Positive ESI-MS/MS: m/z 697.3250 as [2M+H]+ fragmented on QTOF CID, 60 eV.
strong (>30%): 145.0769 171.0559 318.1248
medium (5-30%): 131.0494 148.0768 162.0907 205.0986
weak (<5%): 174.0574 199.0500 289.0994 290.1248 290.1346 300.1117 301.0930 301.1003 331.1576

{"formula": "C20H20N4O2", "precursor_ion": "C40H41N8O4+", "fragments": "318.1248 C19H16N3O2+; 171.0559 C10H7N2O+; 145.0769 C9H9N2+", "rdbe": "13", "groups": "amide, benzene ring, pyrazole", "smiles": "c1(C(=O)NCCc2cccc(C(=O)NC)c2)c[nH]nc1-c1ccccc1"}
